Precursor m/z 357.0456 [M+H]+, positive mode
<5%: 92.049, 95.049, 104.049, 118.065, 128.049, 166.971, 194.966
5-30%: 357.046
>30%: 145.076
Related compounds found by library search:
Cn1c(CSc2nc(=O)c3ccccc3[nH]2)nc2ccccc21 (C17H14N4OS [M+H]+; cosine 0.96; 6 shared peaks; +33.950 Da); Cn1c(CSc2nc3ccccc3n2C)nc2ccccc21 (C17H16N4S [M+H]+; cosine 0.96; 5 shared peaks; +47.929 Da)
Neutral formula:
C18H13ClN2O2S
Parent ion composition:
C18H14ClN2O2S+
From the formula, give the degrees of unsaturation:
13
Structure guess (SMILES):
Cn1c(COC(=O)c2sc3ccccc3c2Cl)nc2ccccc21
Instrument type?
Orbitrap ID-X
CE:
merged NCE 20/30/60
